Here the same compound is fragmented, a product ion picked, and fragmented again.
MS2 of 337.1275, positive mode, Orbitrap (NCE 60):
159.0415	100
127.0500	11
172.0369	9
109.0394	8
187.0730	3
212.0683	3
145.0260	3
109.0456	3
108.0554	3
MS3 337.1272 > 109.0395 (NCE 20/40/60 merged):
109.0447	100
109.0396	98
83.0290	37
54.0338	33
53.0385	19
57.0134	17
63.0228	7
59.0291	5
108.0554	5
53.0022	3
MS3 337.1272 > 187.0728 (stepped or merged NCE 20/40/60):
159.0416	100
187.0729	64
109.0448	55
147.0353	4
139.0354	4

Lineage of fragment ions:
C16H16F3N4O+ -(C11H11F3N2)-> C5H5N2O+
C16H16F3N4O+ -(C6H6N4O)-> C10H10F3+
Question: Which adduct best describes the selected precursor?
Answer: [M+H]+
Question: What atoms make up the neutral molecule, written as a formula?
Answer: C16H15F3N4O
Question: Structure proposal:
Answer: Cc1cc(-c2nc(C(C)(C)c3cccc(C(F)(F)F)c3)no2)n[nH]1
